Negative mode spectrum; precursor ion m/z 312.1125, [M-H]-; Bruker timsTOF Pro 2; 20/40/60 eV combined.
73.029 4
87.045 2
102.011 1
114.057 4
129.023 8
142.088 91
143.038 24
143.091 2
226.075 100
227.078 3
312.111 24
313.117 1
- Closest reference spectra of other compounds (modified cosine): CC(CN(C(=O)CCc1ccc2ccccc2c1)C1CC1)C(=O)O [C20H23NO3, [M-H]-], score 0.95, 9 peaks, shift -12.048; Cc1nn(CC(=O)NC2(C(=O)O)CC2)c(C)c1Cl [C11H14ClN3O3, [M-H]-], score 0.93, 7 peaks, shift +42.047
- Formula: C14H20ClN3O3
- Substructure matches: carboxylic acid; amide; pyrazole; aryl chloride
- What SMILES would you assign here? C1CC1N(CC(C)C(=O)O)C(=O)Cn1nc(C)c(Cl)c1C
